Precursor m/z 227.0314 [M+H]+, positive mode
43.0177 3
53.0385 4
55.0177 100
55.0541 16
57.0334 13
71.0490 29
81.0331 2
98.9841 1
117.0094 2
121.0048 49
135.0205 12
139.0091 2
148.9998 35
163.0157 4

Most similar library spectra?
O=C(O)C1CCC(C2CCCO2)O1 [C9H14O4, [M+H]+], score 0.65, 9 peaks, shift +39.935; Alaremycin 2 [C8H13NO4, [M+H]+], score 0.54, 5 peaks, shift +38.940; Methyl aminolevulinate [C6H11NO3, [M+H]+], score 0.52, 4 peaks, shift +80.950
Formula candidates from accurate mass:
C6H11O7P (-0.5 ppm), C6H6ClF3N4 (+3.6 ppm), C14H4F2O (+4.9 ppm); 11 CHNOPSFCl formulas within 5 ppm
Elemental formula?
C6H11O7P
What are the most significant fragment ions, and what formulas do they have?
148.9998 C4H6O4P+, 121.0048 C3H6O3P+, 55.0177 C3H3O+
Identify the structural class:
Dicarboxylic acids and derivatives
Which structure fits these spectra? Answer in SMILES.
O=C(O)CCC(CP(=O)(O)O)C(=O)O
Proper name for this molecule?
2-(phosphonomethyl)pentanedioic acid
Instrument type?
Orbitrap ID-X
Collision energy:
60% (normalized)
